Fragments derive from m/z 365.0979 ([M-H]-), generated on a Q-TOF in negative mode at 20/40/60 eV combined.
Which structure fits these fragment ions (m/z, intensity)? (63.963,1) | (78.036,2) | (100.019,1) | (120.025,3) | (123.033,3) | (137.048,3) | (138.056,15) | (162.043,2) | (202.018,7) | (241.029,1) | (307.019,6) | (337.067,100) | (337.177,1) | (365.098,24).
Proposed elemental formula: C17H19FN2O4S. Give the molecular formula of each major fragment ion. 337.067 C15H14FN2O4S-, 307.019 C13H8FN2O4S-, 202.018 C7H8NO4S-, 138.056 C7H8NO2-, 123.033 C6H5NO2-. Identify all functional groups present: ester; methoxy; sulfonamide; benzene ring; aryl fluoride. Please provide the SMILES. COC(=O)c1cc(S(=O)(=O)NC2(c3ccc(F)cc3)CCC2)cn1C. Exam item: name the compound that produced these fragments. methyl 4-{[1-(4-fluorophenyl)cyclobutyl]sulfamoyl}-1-methyl-1H-pyrrole-2-carboxylate.
